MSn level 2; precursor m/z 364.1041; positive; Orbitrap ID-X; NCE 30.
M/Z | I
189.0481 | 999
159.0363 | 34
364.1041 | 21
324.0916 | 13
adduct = [M+H]+
neutral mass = 363.0965
formula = C16H15F2N5OS
fragments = 189.0481 C10H9N2S+, 159.0363 C6H5F2N2O+
smiles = Cn1ncc(C(=O)NCCc2nc(-c3ccccn3)cs2)c1C(F)F
